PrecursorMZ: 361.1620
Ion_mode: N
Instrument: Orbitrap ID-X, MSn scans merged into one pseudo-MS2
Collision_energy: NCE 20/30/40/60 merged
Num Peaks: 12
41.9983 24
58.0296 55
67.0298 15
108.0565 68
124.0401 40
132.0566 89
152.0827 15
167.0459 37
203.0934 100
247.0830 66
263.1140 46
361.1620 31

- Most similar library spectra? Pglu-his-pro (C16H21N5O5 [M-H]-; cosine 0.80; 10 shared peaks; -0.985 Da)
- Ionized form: [M-H]-
- Determine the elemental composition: C16H22N6O4
- Key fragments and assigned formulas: 247.0830 C11H11N4O3-; 203.0934 C10H11N4O-; 132.0566 C7H6N3-; 108.0565 C5H6N3-; 58.0296 C2H4NO-
- IHD? 9
- Molecule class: Carboxylic acids and derivatives / Amino acids, peptides, and analogues
- How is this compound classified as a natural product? Amino acids and Peptides; Small peptides
- Best-matching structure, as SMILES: NC(=O)C1CCCN1C(=O)C(Cc1cnc[nH]1)NC(=O)C1CCC(=O)N1
- Identity: protirelin
- Genus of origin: Homo
